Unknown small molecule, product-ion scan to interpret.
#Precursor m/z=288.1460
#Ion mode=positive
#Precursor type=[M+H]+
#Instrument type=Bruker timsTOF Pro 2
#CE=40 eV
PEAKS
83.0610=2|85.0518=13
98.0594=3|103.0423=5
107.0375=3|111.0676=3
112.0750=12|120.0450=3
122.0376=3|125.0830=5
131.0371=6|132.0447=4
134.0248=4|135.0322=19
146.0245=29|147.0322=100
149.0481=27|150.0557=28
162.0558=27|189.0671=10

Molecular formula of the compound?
C14H17N5O2
Exam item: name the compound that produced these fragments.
4-[(1-butyl-1H-1,2,3,4-tetrazol-5-yl)methoxy]-3-methoxybenzonitrile
Proposed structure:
CCCCn1nnnc1COc1ccc(C#N)cc1OC
